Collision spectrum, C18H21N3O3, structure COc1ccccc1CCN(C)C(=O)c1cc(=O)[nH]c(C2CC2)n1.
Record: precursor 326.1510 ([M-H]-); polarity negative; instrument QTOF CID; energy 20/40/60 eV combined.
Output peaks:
MZ:
66.0358 134.0488 135.0571 149.0721 192.0783 204.0785 206.0934 326.1516
Relative intensity:
0.07 0.04 0.45 0.03 0.63 0.10 0.02 1.00
Ion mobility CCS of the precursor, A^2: 178.9
